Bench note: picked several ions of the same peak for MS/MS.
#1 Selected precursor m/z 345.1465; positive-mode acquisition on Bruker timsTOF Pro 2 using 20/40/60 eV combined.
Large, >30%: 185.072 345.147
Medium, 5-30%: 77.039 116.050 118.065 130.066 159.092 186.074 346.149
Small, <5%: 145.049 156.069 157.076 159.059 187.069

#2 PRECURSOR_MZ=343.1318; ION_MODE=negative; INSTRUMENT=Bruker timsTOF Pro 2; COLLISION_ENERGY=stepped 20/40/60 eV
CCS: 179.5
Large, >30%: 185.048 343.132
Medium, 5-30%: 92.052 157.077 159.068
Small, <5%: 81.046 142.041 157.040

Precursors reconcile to 344.1392 from 345.1465 as [M+H]+; 344.1391 from 343.1318 as [M-H]-.
- Elemental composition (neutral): C19H16N6O
- Label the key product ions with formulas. from the [M+H]+ precursor, 185.072 C11H9N2O+; 159.092 C10H11N2+; 157.076 C10H9N2+; 156.069 C10H8N2+; 77.039 C6H5+
- Substance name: 5-methyl-1-phenyl-N-[3-(4H-1,2,4-triazol-3-yl)phenyl]-1H-pyrazole-4-carboxamide
- Predicted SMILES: c1ccccc1-n1ncc(C(=O)Nc2cccc(-c3nnc[nH]3)c2)c1C
